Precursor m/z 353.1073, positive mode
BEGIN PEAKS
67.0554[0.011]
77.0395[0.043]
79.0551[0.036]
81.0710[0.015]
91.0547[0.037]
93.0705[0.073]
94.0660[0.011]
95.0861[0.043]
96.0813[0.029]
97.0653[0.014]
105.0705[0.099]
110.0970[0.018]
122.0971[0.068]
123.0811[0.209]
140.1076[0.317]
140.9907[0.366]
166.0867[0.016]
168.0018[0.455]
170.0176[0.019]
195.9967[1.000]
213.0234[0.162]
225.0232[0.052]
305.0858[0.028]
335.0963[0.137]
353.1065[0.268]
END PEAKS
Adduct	[M+H]+
Formula	C17H18ClFN2O3
Fragments	195.9967 C9H4ClFNO+; 168.0018 C8H4ClFN+; 140.1076 C8H14NO+
Smiles	O=C(NC1CC(O)C12CCOCC2)c1[nH]c2ccc(F)cc2c1Cl
Name	3-chloro-5-fluoro-N-[(1R,3R)-3-hydroxy-7-oxaspiro[3.5]nonan-1-yl]-1H-indole-2-carboxamide
Instrument	Bruker timsTOF Pro 2
Collision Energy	stepped 20/40/60 eV
Ccs	178.2
